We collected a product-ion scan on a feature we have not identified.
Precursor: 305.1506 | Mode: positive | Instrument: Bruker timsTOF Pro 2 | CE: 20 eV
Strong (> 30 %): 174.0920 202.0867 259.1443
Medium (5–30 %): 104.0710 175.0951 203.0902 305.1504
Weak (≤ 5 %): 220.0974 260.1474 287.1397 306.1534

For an [M+H]+ ion, the uncharged species has mass 305.1506 - 1.0073 = 304.1433 Da.
Within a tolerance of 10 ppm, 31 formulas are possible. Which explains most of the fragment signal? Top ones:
C16H20N2O4 +3.3 ppm, 90%
C10H21N6O3P +6.7 ppm, 74%
C9H17FN8O3 +8.4 ppm, 43%
C11H18F2N6O2 -8.6 ppm, 54%
best_formula=C16H20N2O4 ppm_error=+3.3 rdbe=8
Candidate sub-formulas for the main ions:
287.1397 C16H19N2O3+, loss of water (H2O)
259.1443 C15H19N2O2+, loss of formic acid (or H2O + CO) (CH2O2)
202.0867 C12H12NO2+, loss of C4H9NO2
174.0920 C11H12NO+, loss of C5H9NO3
104.0710 C4H10NO2+, loss of C12H11NO2
Likely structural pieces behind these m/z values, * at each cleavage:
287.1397 *C(=O)C(CC)NC(=O)Cc1ccc(N2CCCC2=O)cc1
259.1443 *C(CC)NC(=O)Cc1ccc(N2CCCC2=O)cc1
202.0867 *C(=O)Cc1ccc(N2CCCC2=O)cc1
174.0920 *Cc1ccc(N2CCCC2=O)cc1
Matched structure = 2-{2-[4-(2-oxopyrrolidin-1-yl)phenyl]acetamido}butanoic acid, C16H20N2O4, CCC(NC(=O)Cc1ccc(N2CCCC2=O)cc1)C(=O)O
